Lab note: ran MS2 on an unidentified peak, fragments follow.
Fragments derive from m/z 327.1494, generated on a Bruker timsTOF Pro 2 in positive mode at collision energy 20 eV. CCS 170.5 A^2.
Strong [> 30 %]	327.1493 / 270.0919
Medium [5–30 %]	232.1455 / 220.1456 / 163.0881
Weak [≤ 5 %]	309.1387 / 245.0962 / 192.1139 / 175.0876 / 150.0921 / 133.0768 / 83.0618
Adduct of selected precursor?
[M+H]+
State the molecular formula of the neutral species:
C14H22N4O3S
Canonical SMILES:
Cn1ccnc1C1C(CNS(C)(=O)=O)CCC(=O)N1C1CC1
